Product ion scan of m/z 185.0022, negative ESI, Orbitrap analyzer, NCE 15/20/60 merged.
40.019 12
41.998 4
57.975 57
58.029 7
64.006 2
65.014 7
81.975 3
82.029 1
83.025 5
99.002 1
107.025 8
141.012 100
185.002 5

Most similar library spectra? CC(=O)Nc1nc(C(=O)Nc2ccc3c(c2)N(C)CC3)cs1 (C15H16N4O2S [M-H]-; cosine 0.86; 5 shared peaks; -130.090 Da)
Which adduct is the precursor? [M-H]-
Which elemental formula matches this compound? C6H6N2O3S
The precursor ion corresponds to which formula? C6H5N2O3S-
Which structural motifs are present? carboxylic acid; amide; thiazole
Best-matching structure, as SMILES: CC(=O)Nc1nc(C(=O)O)cs1
